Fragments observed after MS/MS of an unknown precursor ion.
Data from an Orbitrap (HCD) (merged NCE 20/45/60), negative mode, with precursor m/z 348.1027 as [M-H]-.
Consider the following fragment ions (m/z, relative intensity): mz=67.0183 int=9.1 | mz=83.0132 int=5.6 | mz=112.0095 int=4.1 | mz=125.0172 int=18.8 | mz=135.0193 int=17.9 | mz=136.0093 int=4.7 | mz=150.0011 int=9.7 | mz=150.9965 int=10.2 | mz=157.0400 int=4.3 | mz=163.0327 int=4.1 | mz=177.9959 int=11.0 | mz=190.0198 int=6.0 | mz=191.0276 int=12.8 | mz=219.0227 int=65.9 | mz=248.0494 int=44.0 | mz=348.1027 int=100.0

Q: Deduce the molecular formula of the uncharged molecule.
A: C16H19N3O4S
Q: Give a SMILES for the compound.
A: CC(C)(C)OC(=O)N1CCc2nc(NC(=O)c3ccoc3)sc2C1
